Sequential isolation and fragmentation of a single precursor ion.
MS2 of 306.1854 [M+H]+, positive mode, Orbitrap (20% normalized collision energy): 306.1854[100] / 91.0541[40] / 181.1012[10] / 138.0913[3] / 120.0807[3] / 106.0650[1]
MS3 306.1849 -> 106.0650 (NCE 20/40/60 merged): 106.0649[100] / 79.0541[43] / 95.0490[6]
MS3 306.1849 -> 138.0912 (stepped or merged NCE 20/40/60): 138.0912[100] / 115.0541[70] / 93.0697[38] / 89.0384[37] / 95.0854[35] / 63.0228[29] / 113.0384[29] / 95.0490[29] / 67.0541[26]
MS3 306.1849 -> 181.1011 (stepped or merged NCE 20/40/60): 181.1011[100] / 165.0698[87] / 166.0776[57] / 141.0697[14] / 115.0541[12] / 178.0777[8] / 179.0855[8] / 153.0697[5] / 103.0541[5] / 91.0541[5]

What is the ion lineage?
C21H24NO+ -(C14H16O)-> C7H8N+
C21H24NO+ -(C13H12)-> C8H12NO+
C21H24NO+ -(C7H11NO)-> C14H13+
formula: C21H23NO
smiles: O=C(C1CC=CCC1)N(Cc1ccccc1)Cc1ccccc1
